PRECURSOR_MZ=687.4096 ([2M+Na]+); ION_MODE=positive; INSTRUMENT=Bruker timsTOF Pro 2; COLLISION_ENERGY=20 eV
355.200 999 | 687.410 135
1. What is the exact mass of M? 332.2100
2. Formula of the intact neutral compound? C19H28N2O3
3. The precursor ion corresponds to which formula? C38H56N4NaO6+
4. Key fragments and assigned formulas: 355.200 C19H28N2NaO3+
